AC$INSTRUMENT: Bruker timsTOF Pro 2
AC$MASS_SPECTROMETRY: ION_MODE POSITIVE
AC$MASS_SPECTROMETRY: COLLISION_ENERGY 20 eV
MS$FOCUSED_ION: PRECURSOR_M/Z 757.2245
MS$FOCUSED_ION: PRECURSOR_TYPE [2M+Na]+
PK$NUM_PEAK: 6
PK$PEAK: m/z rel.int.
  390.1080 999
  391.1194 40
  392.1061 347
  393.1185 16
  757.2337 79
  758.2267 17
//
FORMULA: C18H22ClNO5
PRECURSOR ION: C36H44Cl2N2NaO10+
